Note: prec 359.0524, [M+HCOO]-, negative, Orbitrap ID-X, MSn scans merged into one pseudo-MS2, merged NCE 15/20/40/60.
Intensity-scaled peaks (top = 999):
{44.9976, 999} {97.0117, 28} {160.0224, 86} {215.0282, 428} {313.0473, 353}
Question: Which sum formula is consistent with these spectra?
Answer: C16H14N2OS2
Question: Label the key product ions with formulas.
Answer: 313.0473 C16H13N2OS2-, 215.0282 C11H7N2OS-, 160.0224 C9H6NS-
Question: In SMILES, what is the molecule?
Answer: O=C(Cc1ccsc1)NCc1ccnc(-c2cccs2)c1
